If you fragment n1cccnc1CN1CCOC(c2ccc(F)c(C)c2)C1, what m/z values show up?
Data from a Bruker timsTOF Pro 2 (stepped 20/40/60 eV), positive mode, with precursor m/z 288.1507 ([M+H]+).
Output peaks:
strong (>30%): 288.152 [C16H19FN3O+] 164.088 [C10H11FN+] 136.088
medium (5-30%): 195.106 [C11H14FNO+] 162.072 [C10H9FN+] 149.064 [C9H8FN+] 148.056 [C9H7FN+] 137.084 119.061 [C7H7N2+] 107.061 94.053 81.046
Ion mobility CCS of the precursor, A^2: 171.0
